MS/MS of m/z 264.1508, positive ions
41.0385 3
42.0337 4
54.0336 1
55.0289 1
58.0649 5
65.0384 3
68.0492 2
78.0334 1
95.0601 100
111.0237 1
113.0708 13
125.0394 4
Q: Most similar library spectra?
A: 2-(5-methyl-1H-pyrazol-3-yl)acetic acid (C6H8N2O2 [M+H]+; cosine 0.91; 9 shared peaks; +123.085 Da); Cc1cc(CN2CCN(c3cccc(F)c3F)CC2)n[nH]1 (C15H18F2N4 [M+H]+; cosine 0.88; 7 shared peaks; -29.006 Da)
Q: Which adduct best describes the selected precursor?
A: [M+H]+
Q: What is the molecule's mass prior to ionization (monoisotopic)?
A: 263.1434
Q: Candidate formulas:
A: C14H18FN3O (+0.5 ppm), C16H22ClN (-2.1 ppm), C11H19F2N3O2 (-3.8 ppm), C17H17N3 (+4.8 ppm)
Q: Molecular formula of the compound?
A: C14H18FN3O
Q: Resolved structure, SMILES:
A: Cc1cc(CNC(C)COc2ccc(F)cc2)n[nH]1
Q: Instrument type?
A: Orbitrap ID-X
Q: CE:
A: NCE 60
